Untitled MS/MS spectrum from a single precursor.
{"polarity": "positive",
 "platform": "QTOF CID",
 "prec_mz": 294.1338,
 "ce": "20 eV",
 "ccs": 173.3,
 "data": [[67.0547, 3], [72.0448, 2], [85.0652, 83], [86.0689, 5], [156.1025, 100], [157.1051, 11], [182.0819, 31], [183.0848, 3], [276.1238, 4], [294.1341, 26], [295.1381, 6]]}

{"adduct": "[M+H]+", "formula": "C15H19NO5", "smiles": "N(CCOc1ccc(C(=O)O)cc1)C(=O)C1CCCCO1"}
